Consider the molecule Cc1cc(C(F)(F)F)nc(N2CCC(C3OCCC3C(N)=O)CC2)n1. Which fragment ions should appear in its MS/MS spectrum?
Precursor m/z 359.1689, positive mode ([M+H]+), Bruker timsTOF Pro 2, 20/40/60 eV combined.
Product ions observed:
91.055 3
143.043 4
152.108 2
161.033 3
170.054 5
170.119 3
178.060 2
190.060 58
204.076 4
216.076 3
242.091 3
256.107 6
314.148 2
324.133 3
342.143 18
359.171 100
CCS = 175.2
